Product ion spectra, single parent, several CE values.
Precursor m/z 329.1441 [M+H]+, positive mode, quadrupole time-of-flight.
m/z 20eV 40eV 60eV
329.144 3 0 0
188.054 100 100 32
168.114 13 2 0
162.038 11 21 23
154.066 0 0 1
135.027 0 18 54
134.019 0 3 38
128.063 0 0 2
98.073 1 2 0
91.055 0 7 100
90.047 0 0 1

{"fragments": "188.054 C11H10NS+; 168.114 C8H14N3O+; 162.038 C9H8NS+", "formula": "C17H20N4OS", "name": "[1-(4-phenyl-1,3-thiazol-2-yl)ethyl]({[5-(propan-2-yl)-1,2,4-oxadiazol-3-yl]methyl})amine", "smiles": "CC(C)c1nc(CNC(C)c2nc(-c3ccccc3)cs2)no1"}
